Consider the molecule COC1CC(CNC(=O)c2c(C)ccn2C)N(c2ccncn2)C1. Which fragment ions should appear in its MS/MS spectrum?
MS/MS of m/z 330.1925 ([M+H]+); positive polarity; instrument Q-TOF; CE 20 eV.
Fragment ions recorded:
m/z 235.120 (100)
m/z 330.192 (62)
m/z 122.060 (19)
m/z 221.149 (11)
m/z 109.040 (8)
